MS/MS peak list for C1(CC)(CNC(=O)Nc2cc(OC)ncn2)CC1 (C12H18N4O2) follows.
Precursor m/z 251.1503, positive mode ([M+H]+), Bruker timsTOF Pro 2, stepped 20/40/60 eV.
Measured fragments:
strong (>30%): 126.0669 [C5H8N3O+] 152.0461 [C6H6N3O2+] 169.0728 [C6H9N4O2+]
medium (5-30%): 85.0403 100.1128 [C6H14N+] 111.0195 251.1511 [C12H19N4O2+]
weak (<5%): 68.0130 83.0860 [C6H11+] 99.0564
